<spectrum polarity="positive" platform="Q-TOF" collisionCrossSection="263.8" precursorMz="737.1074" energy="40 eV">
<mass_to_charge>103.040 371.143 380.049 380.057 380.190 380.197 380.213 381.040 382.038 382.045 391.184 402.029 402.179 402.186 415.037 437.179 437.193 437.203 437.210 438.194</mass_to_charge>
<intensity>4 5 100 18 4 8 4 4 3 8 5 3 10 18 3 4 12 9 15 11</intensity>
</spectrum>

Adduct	[2M+Na]+
Formula	C17H15N3O2S2
